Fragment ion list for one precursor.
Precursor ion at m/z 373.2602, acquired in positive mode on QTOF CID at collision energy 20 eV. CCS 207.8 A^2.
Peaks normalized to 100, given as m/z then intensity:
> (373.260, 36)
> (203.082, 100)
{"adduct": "[M+H]+", "neutral_mass": "372.2525", "precursor_ion": "C21H33N4O2+", "fragments": "203.082 C11H11N2O2+", "formula": "C21H32N4O2", "rdbe": "8", "groups": "amide, lactam, tertiary amine, aniline nitrogen, benzene ring, piperazine", "smiles": "CN1CCC(=O)Nc2cc(C(=O)N3CCN(CCC(C)(C)C)CC3)ccc21", "name": "8-[4-(3,3-dimethylbutyl)piperazine-1-carbonyl]-5-methyl-2,3,4,5-tetrahydro-1H-1,5-benzodiazepin-2-one"}
